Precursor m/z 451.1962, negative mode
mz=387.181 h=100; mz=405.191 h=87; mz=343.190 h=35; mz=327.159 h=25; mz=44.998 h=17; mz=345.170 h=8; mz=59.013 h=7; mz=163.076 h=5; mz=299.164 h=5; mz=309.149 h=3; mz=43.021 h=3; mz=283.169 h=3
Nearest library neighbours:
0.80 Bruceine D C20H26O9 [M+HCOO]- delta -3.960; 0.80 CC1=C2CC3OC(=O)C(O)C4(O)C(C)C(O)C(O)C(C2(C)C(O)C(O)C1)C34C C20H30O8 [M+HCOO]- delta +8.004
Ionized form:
[M+HCOO]-
So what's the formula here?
C22H30O7
Do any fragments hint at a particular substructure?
59.013 = acetate or sugar cross-ring ion
What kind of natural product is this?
Terpenoids / Diterpenoids / Kaurane and Phyllocladane diterpenoids
SMILES:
C=C1C(=O)C23C(O)C1CCC2C12COC3(O)C(O)C1C(C)(C)CCC2OC(C)=O
Identified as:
Lasiokaurin
Taxa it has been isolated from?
Isodon longitubus, Isodon rugosus, Isodon rubescens, among others
Which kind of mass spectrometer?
Orbitrap ID-X
Energy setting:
20% (normalized)
